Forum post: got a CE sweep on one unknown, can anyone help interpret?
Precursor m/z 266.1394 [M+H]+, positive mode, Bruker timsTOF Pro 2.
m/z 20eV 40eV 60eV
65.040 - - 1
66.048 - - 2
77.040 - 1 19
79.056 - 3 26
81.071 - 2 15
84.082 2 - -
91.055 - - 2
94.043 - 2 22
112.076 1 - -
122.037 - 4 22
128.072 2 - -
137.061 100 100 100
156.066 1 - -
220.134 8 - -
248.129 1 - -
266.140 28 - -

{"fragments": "137.061 C8H9O2+; 122.037 C7H6O2+; 94.043 C6H6O+; 81.071 C6H9+; 79.056 C6H7+; 77.040 C6H5+", "formula": "C14H19NO4", "smiles": "CCc1cc(C)c(C(=O)N2CCC(C)(C(=O)O)C2)o1"}
